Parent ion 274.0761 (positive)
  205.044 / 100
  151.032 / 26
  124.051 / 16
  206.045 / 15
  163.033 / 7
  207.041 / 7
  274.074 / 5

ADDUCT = [M+H]+
NEUTRAL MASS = 273.0684
CANDIDATE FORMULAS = C12H11N5OS (+1.4 ppm), C11H13ClFN3O2 (+2.9 ppm), C6H14Cl2FN7 (+6.0 ppm), C9H17F2NO2S2 (+7.1 ppm); 32 CHNOPSFCl formulas within 10 ppm
FORMULA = C12H11N5OS
FRAGMENTS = 205.044 C10H9N2OS+; 163.033 C8H7N2S+; 151.032 C7H7N2S+; 124.051 C5H6N3O+
GROUPS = amide, benzene ring, thiazole
SMILES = O=C(CCn1cncn1)Nc1nc2ccccc2s1
INSTRUMENT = Bruker timsTOF Pro 2
COLLISION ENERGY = 20 eV
CCS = 157.6
